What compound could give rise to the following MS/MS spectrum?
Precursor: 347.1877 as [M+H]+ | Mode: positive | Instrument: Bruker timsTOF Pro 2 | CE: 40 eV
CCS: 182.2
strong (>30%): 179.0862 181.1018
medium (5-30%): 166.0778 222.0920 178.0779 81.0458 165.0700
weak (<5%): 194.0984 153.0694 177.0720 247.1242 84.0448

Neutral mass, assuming [M+H]+: 347.1877 - 1.0073 = 346.1804 Da.
Within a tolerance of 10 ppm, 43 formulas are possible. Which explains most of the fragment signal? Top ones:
C21H22N4O +3.1 ppm, 100%
C11H20F2N10O +4.2 ppm, 100%
C13H26N6O3S +5.0 ppm, 100%
C14H19FN10 +7.5 ppm, 99%
C11H20F2N10O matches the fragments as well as C21H22N4O; still, the formula is C21H22N4O (+3.1 ppm, RDBE 13).
Working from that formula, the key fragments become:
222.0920 C15H12NO+, loss of C6H11N3
194.0984 C14H12N+, loss of C7H11N3O
181.1018 C14H13+, loss of C7H10N4O
179.0862 C14H11+, loss of C7H12N4O
178.0779 C14H10+, loss of C7H13N4O
166.0778 C13H10+, loss of C8H13N4O
165.0700 C13H9+, loss of C8H14N4O
81.0458 C4H5N2+, loss of C17H18N2O
Rough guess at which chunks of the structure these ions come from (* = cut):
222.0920 *Cc1ccc(-c2ccccc2CNC(*)=O)cc1
194.0984 *Cc1ccc(-c2ccccc2CN*)cc1
181.1018 *Cc1ccc(-c2ccccc2C*)cc1
179.0862 *Cc1ccc(-c2ccccc2C*)cc1
Solution: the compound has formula C21H22N4O and SMILES C1CN(C(=O)NCc2ccccc2-c2ccc(Cn3ccnc3)cc2)C1.
